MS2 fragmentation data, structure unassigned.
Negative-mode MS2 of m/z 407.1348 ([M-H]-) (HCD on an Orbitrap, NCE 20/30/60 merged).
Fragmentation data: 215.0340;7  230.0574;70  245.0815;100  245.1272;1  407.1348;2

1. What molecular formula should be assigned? C20H24O9
2. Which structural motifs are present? ketone; phenol; alcohol; methoxy; glycoside; benzene ring
3. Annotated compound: Torachrysone 8-O-Glucoside
4. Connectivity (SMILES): COc1cc(OC2OC(CO)C(O)C(O)C2O)c2c(O)c(C(C)=O)c(C)cc2c1
